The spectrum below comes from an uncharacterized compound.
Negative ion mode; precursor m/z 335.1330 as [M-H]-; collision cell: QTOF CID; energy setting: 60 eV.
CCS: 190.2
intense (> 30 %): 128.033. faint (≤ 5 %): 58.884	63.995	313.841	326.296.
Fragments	128.033 C6H4F2N-, 63.995 C4O-
Formula	C16H18F2N4O2
Groups	amide, tertiary amine, benzene ring, piperidine, aryl fluoride
Smiles	Cc1noc(CN2CCCCC2C(=O)Nc2cc(F)cc(F)c2)n1
